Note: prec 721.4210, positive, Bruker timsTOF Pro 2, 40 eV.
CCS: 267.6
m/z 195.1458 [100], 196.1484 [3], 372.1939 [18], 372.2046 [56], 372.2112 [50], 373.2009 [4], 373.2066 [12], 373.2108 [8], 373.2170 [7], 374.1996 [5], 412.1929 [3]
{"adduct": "[2M+Na]+", "neutral_mass": "349.2166", "formula": "C19H28FN3O2"}
